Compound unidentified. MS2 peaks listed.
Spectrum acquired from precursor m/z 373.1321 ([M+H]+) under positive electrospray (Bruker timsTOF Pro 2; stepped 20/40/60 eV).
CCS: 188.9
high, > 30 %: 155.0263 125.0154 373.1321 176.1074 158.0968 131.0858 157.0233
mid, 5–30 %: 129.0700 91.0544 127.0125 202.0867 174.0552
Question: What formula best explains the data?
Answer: C20H21ClN2O3
Question: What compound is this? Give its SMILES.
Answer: COc1cccc(Cl)c1CNC(=O)N1CCC2(C1)OCc1ccccc12
